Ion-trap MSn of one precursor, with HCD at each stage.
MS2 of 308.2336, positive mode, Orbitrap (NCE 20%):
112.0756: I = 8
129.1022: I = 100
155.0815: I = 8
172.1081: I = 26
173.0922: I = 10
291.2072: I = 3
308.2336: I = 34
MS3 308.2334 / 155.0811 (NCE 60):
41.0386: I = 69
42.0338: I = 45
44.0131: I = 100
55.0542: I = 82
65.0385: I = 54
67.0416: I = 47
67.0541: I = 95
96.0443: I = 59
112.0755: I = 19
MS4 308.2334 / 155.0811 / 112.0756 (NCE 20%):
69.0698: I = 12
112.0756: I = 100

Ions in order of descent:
C17H30N3O2+, minus C10H19N gives C7H11N2O2+, minus CHNO gives C6H10NO+
{"adduct": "[M+H]+", "formula": "C17H29N3O2", "smiles": "CC1CN(C(=O)NC2CCC3CCCCC3C2)CC1C(N)=O"}
